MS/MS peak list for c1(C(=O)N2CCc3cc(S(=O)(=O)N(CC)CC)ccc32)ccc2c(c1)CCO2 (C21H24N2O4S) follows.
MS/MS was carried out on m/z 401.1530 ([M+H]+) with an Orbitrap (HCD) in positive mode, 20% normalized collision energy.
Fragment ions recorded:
m/e = 401.1531 328.0638 323.1472 265.1094 264.1016 147.0436 72.0803
RelativeIntensity = 431 64 68 21 49 1000 24
assignment = [C21H25N2O4S+] [C17H14NO4S+] - [C17H15NO2+] [C17H14NO2+] [C9H7O2+] [C4H10N+]
